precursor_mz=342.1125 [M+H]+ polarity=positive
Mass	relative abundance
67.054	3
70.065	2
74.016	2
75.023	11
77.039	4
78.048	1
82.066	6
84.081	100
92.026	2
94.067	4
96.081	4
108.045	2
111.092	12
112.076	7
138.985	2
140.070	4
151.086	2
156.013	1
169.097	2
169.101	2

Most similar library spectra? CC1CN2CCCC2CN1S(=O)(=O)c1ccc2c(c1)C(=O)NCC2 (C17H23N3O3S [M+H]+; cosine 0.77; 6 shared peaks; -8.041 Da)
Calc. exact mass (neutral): 341.1045
Candidate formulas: C14H19N3O5S (+2.0 ppm), C12H16FN7O2S (-5.3 ppm), C12H13F6N5 (-6.7 ppm), C10H12F5N7O (+8.4 ppm); 76 CHNOPSFCl formulas within 10 ppm
Identify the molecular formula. C14H19N3O5S
RDBE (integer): 7
So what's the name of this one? N-(2-oxoazepan-3-yl)-2-(4-sulfamoylphenoxy)acetamide
Output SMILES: C1(NC(=O)COc2ccc(S(N)(=O)=O)cc2)CCCCNC1=O
Which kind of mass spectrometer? Bruker timsTOF Pro 2
Energy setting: 60 eV
Collision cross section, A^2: 171.0
